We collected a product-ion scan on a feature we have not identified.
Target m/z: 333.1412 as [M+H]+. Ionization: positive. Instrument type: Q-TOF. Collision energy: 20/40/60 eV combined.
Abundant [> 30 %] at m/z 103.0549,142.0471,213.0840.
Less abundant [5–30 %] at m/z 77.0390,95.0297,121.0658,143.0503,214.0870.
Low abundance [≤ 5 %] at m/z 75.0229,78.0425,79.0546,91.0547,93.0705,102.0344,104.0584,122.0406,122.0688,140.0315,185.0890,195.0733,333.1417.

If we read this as [M+H]+, the neutral should be 333.1412 - 1.0073 = 332.1339 Da.
Mass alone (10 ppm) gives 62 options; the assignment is C18H18F2N2O2, error +0.9 ppm, RDBE 10.
Fragment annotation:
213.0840 C10H11F2N2O+, loss of C8H8O
185.0890 C9H11F2N2+, loss of C9H8O2
142.0471 C7H6F2N+, loss of C11H13NO2
140.0315 C7H4F2N+, loss of C11H15NO2
95.0297 C6H4F+, loss of C12H15FN2O2
79.0546 C6H7+, loss of C12H12F2N2O2
77.0390 C6H5+, loss of C12H14F2N2O2; phenyl
What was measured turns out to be O=C1C(NC(CO)c2ccccc2)CCN1c1c(F)cccc1F, i.e. C18H18F2N2O2.
